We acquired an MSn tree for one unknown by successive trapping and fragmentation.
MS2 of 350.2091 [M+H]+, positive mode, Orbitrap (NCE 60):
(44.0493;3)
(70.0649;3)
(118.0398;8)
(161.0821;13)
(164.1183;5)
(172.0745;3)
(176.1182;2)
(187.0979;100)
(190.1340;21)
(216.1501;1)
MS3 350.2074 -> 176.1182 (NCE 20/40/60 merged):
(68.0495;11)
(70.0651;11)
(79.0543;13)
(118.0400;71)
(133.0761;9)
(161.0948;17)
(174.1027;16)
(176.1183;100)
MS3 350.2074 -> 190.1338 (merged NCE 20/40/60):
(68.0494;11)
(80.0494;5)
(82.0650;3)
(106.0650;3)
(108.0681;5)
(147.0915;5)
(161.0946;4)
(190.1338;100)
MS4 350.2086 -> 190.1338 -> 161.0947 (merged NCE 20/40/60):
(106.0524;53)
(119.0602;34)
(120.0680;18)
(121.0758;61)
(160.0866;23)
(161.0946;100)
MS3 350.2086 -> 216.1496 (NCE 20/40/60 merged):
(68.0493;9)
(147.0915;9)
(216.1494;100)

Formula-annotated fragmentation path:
C19H24N7+ -(C9H10N4)-> C10H14N3+
C19H24N7+ -(C8H8N4)-> C11H16N3+ -(C2H5)-> C9H11N3+
C19H24N7+ -(C6H6N4)-> C13H18N3+
Formula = C19H23N7
Smiles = Cc1nc(C2CC2)nc(N2CCN(c3ncnc4[nH]ccc34)CC2)c1C
Name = 2-cyclopropyl-4,5-dimethyl-6-(4-{7H-pyrrolo[2,3-d]pyrimidin-4-yl}piperazin-1-yl)pyrimidine
